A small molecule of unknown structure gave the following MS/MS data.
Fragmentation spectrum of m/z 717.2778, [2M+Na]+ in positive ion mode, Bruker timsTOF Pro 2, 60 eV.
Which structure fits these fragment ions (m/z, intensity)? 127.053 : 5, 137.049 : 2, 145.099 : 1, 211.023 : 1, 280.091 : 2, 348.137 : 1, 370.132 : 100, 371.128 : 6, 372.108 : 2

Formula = C18H19F2N3O2
Smiles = c1c(F)ccc(F)c1CN(C(=O)c1ccc(OC)nn1)C1CCCC1
